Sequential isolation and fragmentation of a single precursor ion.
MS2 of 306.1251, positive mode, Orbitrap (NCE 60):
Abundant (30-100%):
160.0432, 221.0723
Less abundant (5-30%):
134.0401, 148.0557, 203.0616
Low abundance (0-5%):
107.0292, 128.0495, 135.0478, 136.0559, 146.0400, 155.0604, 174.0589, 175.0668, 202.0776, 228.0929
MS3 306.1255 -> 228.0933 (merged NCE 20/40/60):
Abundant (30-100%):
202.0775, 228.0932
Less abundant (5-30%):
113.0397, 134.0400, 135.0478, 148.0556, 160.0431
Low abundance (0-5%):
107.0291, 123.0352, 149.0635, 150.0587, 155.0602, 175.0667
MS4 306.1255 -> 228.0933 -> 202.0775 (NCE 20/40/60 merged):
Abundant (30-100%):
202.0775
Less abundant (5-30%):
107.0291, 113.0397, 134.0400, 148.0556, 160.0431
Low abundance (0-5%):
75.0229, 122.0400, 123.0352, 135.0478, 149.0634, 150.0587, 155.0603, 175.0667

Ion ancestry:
C15H17FN3O3+ -(C2H6O3)-> C13H11FN3+ -(C2H2)-> C11H9FN3+
Q: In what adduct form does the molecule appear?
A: [M+H]+
Q: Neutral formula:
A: C15H16FN3O3
Q: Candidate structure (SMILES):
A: COC(=O)C(C)NC(=O)c1cc(C)n(-c2cccc(F)c2)n1
